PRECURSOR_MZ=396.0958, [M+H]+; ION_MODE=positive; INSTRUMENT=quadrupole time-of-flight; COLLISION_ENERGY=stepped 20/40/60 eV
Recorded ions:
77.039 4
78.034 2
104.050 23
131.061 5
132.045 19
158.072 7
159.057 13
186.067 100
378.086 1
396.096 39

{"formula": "C19H17N5OS2", "smiles": "Cc1cc(-n2cncn2)ccc1C(=O)Nc1nc(-c2ccc(C)s2)c(C)s1", "name": "2-methyl-N-[5-methyl-4-(5-methylthiophen-2-yl)-1,3-thiazol-2-yl]-4-(1H-1,2,4-triazol-1-yl)benzamide"}
